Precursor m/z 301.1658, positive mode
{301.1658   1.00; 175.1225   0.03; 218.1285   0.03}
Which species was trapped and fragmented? [M+H]+
Q: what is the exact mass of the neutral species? 300.1586
State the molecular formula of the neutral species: C16H20N4O2
Which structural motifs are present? amide; pyridine; piperidine
Propose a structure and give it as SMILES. Cc1cc(C(=O)NCC2CCN(c3ccccn3)CC2)no1
MS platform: Orbitrap ID-X
Collision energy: NCE 20
